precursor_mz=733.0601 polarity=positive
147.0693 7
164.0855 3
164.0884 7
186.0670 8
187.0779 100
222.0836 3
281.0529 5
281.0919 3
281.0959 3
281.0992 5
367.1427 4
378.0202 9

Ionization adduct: [2M+Na]+
Enter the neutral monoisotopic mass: 355.0348
From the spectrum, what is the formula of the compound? C15H14FNO4S2
Formula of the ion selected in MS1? C30H28F2N2NaO8S4+
Suggested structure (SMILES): Cc1cc(F)c2c(c1)CCCN2S(=O)(=O)c1cc(C(=O)O)cs1
Instrument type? Bruker timsTOF Pro 2
CE: 60 eV
Collision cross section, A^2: 251.3
